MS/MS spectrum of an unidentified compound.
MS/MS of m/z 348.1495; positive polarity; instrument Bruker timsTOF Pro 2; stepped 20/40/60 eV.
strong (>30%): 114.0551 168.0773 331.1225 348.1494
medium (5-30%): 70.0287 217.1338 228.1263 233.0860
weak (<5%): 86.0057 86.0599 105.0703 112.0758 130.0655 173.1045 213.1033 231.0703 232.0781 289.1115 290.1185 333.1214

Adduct [M+H]+ -> M = 348.1495 - 1.0073 = 347.1422 Da
Mass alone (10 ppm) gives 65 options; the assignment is C16H21N5O2S, error +1.8 ppm, RDBE 9.
The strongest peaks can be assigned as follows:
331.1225 C16H19N4O2S+, loss of ammonia (H3N)
289.1115 C14H17N4OS+, loss of C2H5NO
233.0860 C11H13N4S+, loss of C5H9NO2
86.0599 C4H8NO+, loss of C12H14N4OS
70.0287 C3H4NO+, loss of C13H18N4OS
Name: 2-{[4-(3-ethylphenyl)-5-(morpholin-4-yl)-4H-1,2,4-triazol-3-yl]sulfanyl}acetamide; Formula: C16H21N5O2S; SMILES: CCc1cccc(-n2c(SCC(N)=O)nnc2N2CCOCC2)c1
